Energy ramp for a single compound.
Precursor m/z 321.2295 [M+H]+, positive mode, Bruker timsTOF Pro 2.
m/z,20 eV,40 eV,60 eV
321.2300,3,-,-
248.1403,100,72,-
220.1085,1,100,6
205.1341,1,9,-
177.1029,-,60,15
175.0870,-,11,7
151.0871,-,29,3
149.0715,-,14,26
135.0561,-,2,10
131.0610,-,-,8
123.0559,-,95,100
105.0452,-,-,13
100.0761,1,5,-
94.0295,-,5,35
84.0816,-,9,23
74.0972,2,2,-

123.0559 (C6H7N2O+) becomes the base peak at high energy, while 248.1403 (C13H18N3O2+) holds that role at low energy.
Question: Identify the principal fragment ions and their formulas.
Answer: 248.1403 C13H18N3O2+; 220.1085 C11H14N3O2+; 177.1029 C10H13N2O+; 175.0870 C10H11N2O+; 151.0871 C8H11N2O+; 149.0715 C8H9N2O+; 123.0559 C6H7N2O+; 105.0452 C6H5N2+
Question: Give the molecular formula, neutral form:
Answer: C17H28N4O2
Question: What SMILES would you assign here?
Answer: CCOc1cccc(N2CCC(NC(=O)N(C)C(C)C)CC2)n1
